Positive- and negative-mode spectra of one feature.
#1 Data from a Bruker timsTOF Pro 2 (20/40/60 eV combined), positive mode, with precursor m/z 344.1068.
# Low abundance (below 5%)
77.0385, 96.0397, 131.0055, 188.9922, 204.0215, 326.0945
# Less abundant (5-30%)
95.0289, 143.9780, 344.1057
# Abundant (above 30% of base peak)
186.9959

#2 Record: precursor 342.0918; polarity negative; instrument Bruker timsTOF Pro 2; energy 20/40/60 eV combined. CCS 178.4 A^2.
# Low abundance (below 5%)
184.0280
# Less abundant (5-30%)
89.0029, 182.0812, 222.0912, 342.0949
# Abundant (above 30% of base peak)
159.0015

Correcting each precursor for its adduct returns 343.0995 from 344.1068 as [M+H]+; 343.0991 from 342.0918 as [M-H]-.
Question: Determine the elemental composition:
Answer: C16H19ClFNO4
Question: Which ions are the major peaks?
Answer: from the [M+H]+ precursor, 326.0945 C16H18ClFNO3+, 186.9959 C8H5ClFO2+, 143.9780 C6H2ClFO+, 95.0289 C6H4F+
Question: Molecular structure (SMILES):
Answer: COc1cc(F)c(C(=O)NC2CC(O)C23CCOCC3)c(Cl)c1
